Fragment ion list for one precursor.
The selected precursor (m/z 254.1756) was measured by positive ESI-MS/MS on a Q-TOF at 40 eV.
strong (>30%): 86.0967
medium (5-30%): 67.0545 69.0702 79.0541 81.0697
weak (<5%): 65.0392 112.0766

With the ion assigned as [M+H]+, the free molecule has mass 254.1756 - 1.0073 = 253.1683.
Accurate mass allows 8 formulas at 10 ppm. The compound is C14H23NO3 (+2.1 ppm, 4 rings plus double bonds).
Fragment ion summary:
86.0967 C5H12N+, loss of C9H12O3
81.0697 C6H9+, loss of C8H15NO3
79.0541 C6H7+, loss of C8H17NO3
69.0702 C5H9+, loss of C9H15NO3
67.0545 C5H7+, loss of C9H17NO3
Structural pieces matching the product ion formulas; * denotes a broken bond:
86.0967 *NC(*)C(C)(C)C
81.0697 *CC1C=CCC1
79.0541 *CC1C=CCC1
69.0702 *C1C=CCC1
The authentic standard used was methyl 2-[2-(cyclopent-2-en-1-yl)acetamido]-3,3-dimethylbutanoate, C14H23NO3, SMILES COC(=O)C(NC(=O)CC1C=CCC1)C(C)(C)C.
